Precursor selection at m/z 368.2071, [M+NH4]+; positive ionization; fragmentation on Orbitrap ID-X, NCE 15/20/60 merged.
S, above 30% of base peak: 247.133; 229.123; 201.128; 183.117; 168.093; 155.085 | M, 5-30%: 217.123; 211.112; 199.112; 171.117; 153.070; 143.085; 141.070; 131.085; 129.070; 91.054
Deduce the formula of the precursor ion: C19H30NO6+
Provide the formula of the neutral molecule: C19H26O6
Which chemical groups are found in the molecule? ester, lactone, alcohol
Which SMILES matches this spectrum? C=C(C)C(=O)OC1CC(CO)CCCC(CO)=CC2OC(=O)C(=C)C21
